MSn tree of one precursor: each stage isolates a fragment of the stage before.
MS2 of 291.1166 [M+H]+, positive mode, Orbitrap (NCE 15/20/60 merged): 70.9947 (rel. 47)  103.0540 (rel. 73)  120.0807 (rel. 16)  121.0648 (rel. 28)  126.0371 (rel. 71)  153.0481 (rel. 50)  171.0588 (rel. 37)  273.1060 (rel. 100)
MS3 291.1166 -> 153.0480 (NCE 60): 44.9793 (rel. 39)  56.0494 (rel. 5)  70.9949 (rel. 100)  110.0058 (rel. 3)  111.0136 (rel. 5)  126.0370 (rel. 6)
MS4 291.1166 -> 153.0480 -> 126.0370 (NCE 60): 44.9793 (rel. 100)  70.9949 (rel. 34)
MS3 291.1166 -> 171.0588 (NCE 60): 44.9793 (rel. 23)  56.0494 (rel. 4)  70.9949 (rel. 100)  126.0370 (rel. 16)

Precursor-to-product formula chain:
C15H19N2O2S+ -(C8H10O2)-> C7H9N2S+ -(CHN)-> C6H8NS+
C15H19N2O2S+ -(C8H8O)-> C7H11N2OS+
{"formula": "C15H18N2O2S", "smiles": "CCc1nc(CC(=O)NC(CO)c2ccccc2)cs1"}
